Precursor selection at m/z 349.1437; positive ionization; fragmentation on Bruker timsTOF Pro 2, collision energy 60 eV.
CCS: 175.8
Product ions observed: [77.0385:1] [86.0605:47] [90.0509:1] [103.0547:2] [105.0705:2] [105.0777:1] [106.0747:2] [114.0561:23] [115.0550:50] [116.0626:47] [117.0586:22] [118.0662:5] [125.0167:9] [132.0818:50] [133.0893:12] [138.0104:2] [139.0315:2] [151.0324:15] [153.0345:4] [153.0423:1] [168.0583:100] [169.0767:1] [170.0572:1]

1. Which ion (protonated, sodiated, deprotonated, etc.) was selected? [M+H]+
2. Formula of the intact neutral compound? C17H21ClN4O2
3. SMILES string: CC(=O)N(C)CC(=O)NC(C)C(c1ccccc1Cl)n1cccn1
